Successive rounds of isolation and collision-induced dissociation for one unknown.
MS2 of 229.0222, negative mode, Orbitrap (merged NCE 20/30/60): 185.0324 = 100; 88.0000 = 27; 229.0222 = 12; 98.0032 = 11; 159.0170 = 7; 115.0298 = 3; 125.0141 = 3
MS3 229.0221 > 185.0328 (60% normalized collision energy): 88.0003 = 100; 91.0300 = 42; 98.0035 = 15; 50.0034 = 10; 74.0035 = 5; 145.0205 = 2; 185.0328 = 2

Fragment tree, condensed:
C9H4F3N2O2- -(CO2)-> C8H4F3N2-
1. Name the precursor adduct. [M-H]-
2. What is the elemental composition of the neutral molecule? C9H5F3N2O2
3. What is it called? 2-(trifluoromethyl)imidazo[1,2-a]pyridine-7-carboxylic acid
4. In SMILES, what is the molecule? O=C(O)c1ccn2cc(C(F)(F)F)nc2c1
